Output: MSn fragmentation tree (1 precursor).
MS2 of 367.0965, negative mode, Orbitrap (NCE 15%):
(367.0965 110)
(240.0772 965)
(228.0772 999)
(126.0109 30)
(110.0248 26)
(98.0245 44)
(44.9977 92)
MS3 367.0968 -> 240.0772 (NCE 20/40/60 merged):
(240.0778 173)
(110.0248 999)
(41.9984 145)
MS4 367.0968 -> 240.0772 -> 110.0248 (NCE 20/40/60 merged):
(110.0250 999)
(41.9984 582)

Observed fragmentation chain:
C19H16ClN4O2- -(C6H6ClN)-> C13H10N3O2- -(C8H6N2)-> C5H4NO2-
Adduct	[M-H]-
Formula	C19H17ClN4O2
Smiles	O=C(NCc1nc2ccccc2[nH]1)C1CC(=O)N(c2ccc(Cl)cc2)C1
